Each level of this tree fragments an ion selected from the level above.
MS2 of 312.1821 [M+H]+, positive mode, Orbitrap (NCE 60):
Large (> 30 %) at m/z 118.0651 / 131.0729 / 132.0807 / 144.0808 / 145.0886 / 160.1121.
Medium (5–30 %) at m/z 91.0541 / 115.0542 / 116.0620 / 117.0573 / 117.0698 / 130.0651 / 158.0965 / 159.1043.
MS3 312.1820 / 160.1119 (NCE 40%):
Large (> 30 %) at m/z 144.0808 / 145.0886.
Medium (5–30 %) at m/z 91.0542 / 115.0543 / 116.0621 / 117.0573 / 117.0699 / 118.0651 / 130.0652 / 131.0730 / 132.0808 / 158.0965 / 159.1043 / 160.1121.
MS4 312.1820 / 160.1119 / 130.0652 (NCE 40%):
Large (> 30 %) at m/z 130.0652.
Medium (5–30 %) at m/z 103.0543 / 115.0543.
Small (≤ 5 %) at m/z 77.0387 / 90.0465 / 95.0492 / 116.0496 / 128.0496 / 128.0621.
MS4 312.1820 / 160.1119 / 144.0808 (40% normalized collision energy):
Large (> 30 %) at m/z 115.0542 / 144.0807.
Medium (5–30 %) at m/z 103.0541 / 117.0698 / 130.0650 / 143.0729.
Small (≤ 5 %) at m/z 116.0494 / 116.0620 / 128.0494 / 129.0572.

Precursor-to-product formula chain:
C17H22N5O+, minus C6H8N4O gives C11H14N+, minus C2H6 gives C9H8N+
C17H22N5O+, minus C6H8N4O gives C11H14N+, minus CH4 gives C10H10N+
FORMULA	C17H21N5O
SMILES	CN(C)c1ccc(C2(C(=O)N3CC(n4cncn4)C3)CC2)cc1
